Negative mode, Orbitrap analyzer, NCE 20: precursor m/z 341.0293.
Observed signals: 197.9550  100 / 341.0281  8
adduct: [M-H]-
formula: C17H15BrN2O
precursor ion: C17H14BrN2O-
smiles: Cc1cc2cc(CNC(=O)c3ccc(Br)cc3)ccc2[nH]1
